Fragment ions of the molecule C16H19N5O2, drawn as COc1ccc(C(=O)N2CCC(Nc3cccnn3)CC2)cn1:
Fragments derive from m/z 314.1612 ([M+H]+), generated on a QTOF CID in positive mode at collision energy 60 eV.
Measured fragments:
m/z  intensidad (%)  asignación
78.0341  2  C5H4N+
79.0183  4  C5H3O+
80.0499  13  C5H6N+
81.0341  5  C5H5O+
93.0213  35
95.0133  66
96.0557  3  C4H6N3+
108.0448  63  C6H6NO+
109.0285  3
136.0402  100  C7H6NO2+
Collision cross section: 174.8
